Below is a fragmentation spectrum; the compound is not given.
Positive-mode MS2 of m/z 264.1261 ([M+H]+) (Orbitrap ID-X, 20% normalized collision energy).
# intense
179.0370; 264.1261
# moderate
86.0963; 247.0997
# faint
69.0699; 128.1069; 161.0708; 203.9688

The [M+H]+ assignment implies a neutral mass of 264.1261 - 1.0073 = 263.1188 Da.
Accurate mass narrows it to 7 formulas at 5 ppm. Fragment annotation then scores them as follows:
C14H18ClN3 -0.4 ppm, 95%
C11H21NO4S -1.2 ppm, 96%
C12H14FN5O +2.2 ppm, 98%
Fragment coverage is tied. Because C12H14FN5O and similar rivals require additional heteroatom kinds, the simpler C14H18ClN3 is chosen (-0.4 ppm; RDBE 7).
Fragment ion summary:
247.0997 C14H16ClN2+, loss of ammonia (H3N)
179.0370 C9H8ClN2+, loss of C5H11N
86.0963 C5H12N+, loss of C9H7ClN2
For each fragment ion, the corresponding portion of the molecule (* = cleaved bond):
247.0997 *CCCC(C)Nc1ccnc2cc(Cl)ccc12
179.0370 *Nc1ccnc2cc(Cl)ccc12
86.0963 *C(C)CCCN
The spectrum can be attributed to Didesethyl Chloroquine, C14H18ClN3, c1cnc2cc(Cl)ccc2c1NC(C)CCCN.
